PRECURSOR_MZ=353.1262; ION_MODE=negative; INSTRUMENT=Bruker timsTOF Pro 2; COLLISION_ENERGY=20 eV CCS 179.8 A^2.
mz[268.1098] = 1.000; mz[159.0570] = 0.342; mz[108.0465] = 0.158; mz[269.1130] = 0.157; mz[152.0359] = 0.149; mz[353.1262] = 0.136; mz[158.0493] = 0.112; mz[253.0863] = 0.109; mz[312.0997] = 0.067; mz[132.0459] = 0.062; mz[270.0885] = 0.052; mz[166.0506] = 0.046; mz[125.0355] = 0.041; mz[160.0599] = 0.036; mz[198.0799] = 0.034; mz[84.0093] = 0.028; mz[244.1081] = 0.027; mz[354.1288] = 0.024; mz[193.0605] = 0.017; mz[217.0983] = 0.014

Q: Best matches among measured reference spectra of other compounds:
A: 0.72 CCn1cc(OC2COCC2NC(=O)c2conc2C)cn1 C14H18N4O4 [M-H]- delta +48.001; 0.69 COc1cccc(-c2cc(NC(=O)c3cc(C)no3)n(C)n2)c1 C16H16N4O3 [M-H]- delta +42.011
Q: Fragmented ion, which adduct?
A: [M-H]-
Q: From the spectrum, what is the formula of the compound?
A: C18H18N4O4
Q: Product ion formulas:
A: 270.0885 C14H12N3O3-, 198.0799 C12H10N2O-, 166.0506 C8H8NO3-, 159.0570 C9H7N2O-, 158.0493 C9H6N2O-, 152.0359 C7H6NO3-, 125.0355 C5H5N2O2-
Q: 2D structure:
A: Cc1nocc1C(=O)NC1COCC1Oc1cnn(-c2ccccc2)c1
Q: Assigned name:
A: 3-methyl-N-[(3S,4S)-4-[(1-phenyl-1H-pyrazol-4-yl)oxy]oxolan-3-yl]-1,2-oxazole-4-carboxamide
